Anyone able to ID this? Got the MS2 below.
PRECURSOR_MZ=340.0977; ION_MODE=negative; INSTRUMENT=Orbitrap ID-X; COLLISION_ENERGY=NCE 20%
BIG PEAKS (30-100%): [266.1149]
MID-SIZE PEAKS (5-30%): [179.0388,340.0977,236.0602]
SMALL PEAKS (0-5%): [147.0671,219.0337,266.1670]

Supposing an [M-H]- ion, M works out to 340.0977 + 1.0073 = 341.1050 Da.
39 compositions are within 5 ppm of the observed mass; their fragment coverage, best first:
C10H15F4N7S +1.2 ppm, 99%
C15H15N7OS -2.6 ppm, 99%
C9H17ClF5N5O +2.3 ppm, 91%
C8H17F5N5O2P +2.9 ppm, 91%
In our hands C15H15N7OS and C10H15F4N7S covered the product ions equally; we went with C15H15N7OS (-2.6 ppm, RDBE 12).
Which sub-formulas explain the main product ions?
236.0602 C9H10N5OS-, loss of C6H4N2
179.0388 C7H7N4S-, loss of C8H7N3O
Putative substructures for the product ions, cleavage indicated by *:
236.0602 *NC(=O)CSc1nc2nc(C)cc(C)n2n1
179.0388 *Sc1nc2nc(C)cc(C)n2n1
Everything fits Cc1cc(C)n2nc(SCC(=O)NN=Cc3cccnc3)nc2n1, a C15H15N7OS molecule.
